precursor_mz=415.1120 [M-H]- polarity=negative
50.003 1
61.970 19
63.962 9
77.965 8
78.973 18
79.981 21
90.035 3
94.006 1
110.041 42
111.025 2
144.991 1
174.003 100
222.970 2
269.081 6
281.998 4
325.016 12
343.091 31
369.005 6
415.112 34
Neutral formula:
C21H21FN2O4S
What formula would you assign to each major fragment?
174.003 C6H5FNO2S-; 79.981 H2NO2S-; 78.973 HNO2S-; 77.965 NO2S-; 63.962 O2S-; 61.970 NOS-
DBE:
12
Structural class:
Indoles and derivatives / Carbazoles
Enter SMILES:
c1cc(F)ccc1S(=O)(=O)NC1CCc2c(c3ccccc3n2CCC(=O)O)C1
What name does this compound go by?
Ramatroban
Instrument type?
Orbitrap ID-X, MSn scans merged into one pseudo-MS2
Collision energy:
NCE 20/30/40/60 merged
